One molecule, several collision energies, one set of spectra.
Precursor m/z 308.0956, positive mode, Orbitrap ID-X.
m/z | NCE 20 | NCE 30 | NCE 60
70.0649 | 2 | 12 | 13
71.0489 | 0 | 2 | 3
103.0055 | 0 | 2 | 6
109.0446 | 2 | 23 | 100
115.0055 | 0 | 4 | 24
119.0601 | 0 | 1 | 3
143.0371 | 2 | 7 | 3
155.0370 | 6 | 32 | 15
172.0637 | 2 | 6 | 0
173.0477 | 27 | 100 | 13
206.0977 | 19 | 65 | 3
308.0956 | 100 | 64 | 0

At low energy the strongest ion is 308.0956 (C15H16ClFN3O+), but at high energy 109.0446 (C7H6F+) outgrows it.
Q: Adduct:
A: [M+H]+
Q: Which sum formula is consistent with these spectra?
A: C15H15ClFN3O
Q: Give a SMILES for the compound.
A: O=C(Cc1ccc(F)cc1)N1CC(Cn2cc(Cl)cn2)C1
